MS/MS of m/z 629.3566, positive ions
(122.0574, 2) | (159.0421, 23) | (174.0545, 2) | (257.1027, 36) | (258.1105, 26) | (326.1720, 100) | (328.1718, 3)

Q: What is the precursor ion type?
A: [2M+Na]+
Q: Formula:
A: C18H25NO3
Q: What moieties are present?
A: amide, methoxy, benzene ring
Q: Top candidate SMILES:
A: COc1cccc(CNC(=O)C2CCC2)c1OC1CCCC1
Q: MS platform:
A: Bruker timsTOF Pro 2
Q: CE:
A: 60 eV
Q: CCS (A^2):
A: 238.0
